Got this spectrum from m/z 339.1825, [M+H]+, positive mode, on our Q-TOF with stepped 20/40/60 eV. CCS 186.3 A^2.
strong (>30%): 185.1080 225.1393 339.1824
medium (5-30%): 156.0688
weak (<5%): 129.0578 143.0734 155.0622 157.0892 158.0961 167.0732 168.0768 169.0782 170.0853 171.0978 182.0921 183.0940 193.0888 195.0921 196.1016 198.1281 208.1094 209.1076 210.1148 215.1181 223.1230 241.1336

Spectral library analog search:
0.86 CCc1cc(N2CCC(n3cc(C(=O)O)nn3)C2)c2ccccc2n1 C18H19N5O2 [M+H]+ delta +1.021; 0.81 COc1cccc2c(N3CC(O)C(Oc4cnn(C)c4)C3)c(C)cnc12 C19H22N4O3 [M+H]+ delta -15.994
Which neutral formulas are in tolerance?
C11H24ClFN8O (+2.0 ppm), C19H22N4O2 (+2.8 ppm), C11H23F5N4O2 (+3.3 ppm), C9H20F2N10O2 (+4.0 ppm); 37 CHNOPSFCl formulas within 10 ppm
Best-fit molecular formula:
C19H22N4O2
Fragment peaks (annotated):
225.1393 C15H17N2+; 185.1080 C12H13N2+; 170.0853 C11H10N2+; 157.0892 C11H11N+; 156.0688 C10H8N2+
From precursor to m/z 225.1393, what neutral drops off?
C4H6N2O2
Which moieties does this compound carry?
alcohol, benzene ring, pyridine, pyrrolidine, pyrazole
State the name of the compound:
(3R,4R)-1-(6-ethylquinolin-4-yl)-4-[(1-methyl-1H-pyrazol-4-yl)oxy]pyrrolidin-3-ol
Structure, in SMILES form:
CCc1ccc2nccc(N3CC(O)C(Oc4cnn(C)c4)C3)c2c1
